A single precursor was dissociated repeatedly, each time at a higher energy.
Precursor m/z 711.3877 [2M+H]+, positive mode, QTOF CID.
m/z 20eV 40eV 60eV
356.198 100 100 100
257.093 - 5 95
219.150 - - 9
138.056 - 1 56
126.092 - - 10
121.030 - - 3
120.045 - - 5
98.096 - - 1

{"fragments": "356.198 C20H26N3O3+, 257.093 C14H13N2O3+, 138.056 C7H8NO2+, 126.092 C7H12NO+", "formula": "C20H25N3O3", "name": "N-[4-(2-methylpiperidine-1-carbonyl)phenyl]-5-(propan-2-yl)-1,3-oxazole-4-carboxamide", "smiles": "CC(C)c1ocnc1C(=O)Nc1ccc(C(=O)N2CCCCC2C)cc1"}
